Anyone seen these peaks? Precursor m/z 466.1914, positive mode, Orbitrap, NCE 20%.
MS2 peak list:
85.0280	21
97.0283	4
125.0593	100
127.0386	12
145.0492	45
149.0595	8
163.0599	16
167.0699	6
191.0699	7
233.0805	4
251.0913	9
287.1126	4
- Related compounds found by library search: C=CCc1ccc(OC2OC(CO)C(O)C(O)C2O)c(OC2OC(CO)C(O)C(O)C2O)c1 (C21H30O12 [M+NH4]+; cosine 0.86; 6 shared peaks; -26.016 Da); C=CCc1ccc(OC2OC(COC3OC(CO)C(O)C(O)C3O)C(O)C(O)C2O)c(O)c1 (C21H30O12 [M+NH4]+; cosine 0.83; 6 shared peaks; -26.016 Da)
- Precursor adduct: [M+NH4]+
- Formulas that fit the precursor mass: C18H30Cl2N6OS (-0.7 ppm), C10H25ClF4N8O5 (+0.7 ppm), C19H28O12 (-1.1 ppm), C20H33Cl2F3OS (-1.2 ppm); 126 CHNOPSFCl formulas within 5 ppm
- Formula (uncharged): C19H28O12
- Ion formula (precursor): C19H32NO12+
- Product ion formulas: 163.0599 C6H11O5+; 145.0492 C6H9O4+; 127.0386 C6H7O3+; 125.0593 C7H9O2+; 85.0280 C4H5O2+
- Any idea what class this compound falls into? Organic oxygen compounds / Organooxygen compounds
- Compound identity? Orcinol gentiobioside
- What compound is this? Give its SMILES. Cc1cc(O)cc(OC2OC(COC3OC(CO)C(O)C(O)C3O)C(O)C(O)C2O)c1
- Which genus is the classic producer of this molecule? Curculigo
